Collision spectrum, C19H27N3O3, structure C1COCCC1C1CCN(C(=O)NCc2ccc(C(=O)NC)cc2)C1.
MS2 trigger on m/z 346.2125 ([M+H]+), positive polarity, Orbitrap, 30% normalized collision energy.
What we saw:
[156.1383 <100> (C9H18NO+); 154.1226 <30> (C9H16NO+); 182.1178 <17> (C10H16NO2+); 148.0753 <8> (C9H10NO+); 154.0864 <4> (C8H12NO2+); 147.0917 <3> (C9H11N2+)]
